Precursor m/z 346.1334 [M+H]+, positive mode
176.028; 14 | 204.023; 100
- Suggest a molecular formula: C16H19N5O2S
- In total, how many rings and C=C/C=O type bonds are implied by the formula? 10
- Can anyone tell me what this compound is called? N,N-dimethyl-1-[4-methyl-2-(pyrimidin-2-yl)-1,3-thiazole-5-carbonyl]pyrrolidine-2-carboxamide
- Give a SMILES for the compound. Cc1nc(-c2ncccn2)sc1C(=O)N1CCCC1C(=O)N(C)C
- Instrument: Bruker timsTOF Pro 2
- Collision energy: 40 eV
- CCS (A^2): 180.7
